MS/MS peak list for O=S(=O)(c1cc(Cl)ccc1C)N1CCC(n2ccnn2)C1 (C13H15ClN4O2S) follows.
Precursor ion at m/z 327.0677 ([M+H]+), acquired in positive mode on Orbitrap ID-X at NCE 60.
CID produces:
68.049,10 = C4H6N+
70.040,6 = C2H4N3+
81.044,3 = C4H5N2+
89.038,9 = C7H5+
98.999,3
125.015,100 = C7H6Cl+
141.010,3
143.026,4
153.021,9
